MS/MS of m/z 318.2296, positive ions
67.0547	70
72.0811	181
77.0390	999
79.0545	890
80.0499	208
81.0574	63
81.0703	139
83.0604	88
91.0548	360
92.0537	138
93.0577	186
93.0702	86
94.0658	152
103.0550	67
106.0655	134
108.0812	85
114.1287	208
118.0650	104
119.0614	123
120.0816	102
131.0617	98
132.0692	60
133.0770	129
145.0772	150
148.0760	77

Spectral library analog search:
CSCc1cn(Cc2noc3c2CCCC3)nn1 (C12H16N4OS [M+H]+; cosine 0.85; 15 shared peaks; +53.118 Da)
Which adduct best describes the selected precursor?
[M+H]+
Mass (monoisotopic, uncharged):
317.2216
Write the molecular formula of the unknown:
C17H27N5O
Main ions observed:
114.1287 C7H16N+, 80.0499 C5H6N+, 79.0545 C6H7+
Functional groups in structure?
tertiary amine
What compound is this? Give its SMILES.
CC(C)N(Cc1cn(Cc2noc3c2CCCC3)nn1)C(C)C
Which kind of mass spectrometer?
Bruker timsTOF Pro 2
Energy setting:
60 eV
Collision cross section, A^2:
183.7
